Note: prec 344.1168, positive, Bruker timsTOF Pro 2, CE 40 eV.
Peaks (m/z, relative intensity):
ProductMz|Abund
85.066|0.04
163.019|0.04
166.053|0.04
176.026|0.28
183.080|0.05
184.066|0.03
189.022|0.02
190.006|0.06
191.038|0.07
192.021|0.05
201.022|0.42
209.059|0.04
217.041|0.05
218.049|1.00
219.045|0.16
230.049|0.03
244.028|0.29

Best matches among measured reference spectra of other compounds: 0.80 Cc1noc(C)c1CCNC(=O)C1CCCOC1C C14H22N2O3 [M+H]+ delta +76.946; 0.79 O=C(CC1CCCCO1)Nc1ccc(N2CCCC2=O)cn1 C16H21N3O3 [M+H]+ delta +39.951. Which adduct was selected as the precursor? [M+H]+. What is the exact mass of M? 343.1088. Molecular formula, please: C18H18ClN3O2. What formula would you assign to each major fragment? 244.028 C12H7ClN3O+, 218.049 C11H9ClN3+, 176.026 C10H7ClN+. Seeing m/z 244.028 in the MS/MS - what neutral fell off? C6H12O. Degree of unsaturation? 11. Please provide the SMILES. COCC1(Cc2nc(Cc3ccc(Cl)c4cccnc34)no2)CC1.
